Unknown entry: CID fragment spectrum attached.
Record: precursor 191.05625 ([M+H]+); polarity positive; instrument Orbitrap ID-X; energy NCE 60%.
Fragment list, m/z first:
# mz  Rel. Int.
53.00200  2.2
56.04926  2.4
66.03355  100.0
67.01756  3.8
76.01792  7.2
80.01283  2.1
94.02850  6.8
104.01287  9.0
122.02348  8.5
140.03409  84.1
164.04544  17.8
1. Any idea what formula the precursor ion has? C8H7N4O2+
2. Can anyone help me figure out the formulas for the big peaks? 122.02348 C6H4NO2+, 104.01287 C6H2NO+, 94.02850 C5H4NO+, 76.01792 C5H2N+
3. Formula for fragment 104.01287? C6H2NO+
4. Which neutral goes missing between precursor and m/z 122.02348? C2H3N3
5. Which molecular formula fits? C8H6N4O2
6. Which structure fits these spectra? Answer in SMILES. O=C(O)c1ccnc(-n2cncn2)c1
